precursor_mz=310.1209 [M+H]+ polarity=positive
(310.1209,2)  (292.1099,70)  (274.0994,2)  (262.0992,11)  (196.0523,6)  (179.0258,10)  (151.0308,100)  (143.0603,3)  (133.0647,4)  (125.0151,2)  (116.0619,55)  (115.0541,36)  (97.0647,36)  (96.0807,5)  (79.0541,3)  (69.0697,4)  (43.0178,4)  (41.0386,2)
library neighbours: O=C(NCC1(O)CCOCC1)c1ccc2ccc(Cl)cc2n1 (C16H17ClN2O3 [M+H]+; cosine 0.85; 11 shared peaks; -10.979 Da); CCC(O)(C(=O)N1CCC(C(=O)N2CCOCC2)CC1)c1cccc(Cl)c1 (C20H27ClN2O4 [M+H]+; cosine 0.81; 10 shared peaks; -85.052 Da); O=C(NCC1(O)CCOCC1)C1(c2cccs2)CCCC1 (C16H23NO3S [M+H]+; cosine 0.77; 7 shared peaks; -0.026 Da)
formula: C16H20ClNO3
fragments: 292.1099 C16H19ClNO2+; 262.0992 C15H17ClNO+; 196.0523 C10H11ClNO+; 179.0258 C10H8ClO+; 151.0308 C9H8Cl+; 116.0619 C9H8+; 115.0541 C9H7+; 97.0647 C6H9O+
groups: amide, alcohol, benzene ring, aryl chloride
smiles: O=C(NCC1(O)CCOCC1)C1(c2ccc(Cl)cc2)CC1
instrument: Orbitrap ID-X, MSn scans merged into one pseudo-MS2
collision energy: stepped or merged NCE 15/20/40/60
